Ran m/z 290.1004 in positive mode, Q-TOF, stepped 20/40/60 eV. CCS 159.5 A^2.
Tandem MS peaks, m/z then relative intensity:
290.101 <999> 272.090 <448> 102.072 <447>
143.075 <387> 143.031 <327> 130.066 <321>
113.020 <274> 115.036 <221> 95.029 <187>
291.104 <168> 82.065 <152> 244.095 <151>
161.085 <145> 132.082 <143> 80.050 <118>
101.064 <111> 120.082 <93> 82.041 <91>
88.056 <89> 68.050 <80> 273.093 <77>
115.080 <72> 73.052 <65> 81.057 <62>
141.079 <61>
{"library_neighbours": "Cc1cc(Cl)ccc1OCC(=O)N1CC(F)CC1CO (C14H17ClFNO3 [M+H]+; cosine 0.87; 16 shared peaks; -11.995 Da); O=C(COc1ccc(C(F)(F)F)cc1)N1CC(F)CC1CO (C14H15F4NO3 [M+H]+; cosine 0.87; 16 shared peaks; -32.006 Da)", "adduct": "[M+H]+", "neutral_mass": "289.0926", "formula": "C13H14F3NO3", "smiles": "O=C(COc1ccc(F)cc1F)N1CC(F)CC1CO", "name": "2-(2,4-difluorophenoxy)-1-[(2S,4S)-4-fluoro-2-(hydroxymethyl)pyrrolidin-1-yl]ethan-1-one"}
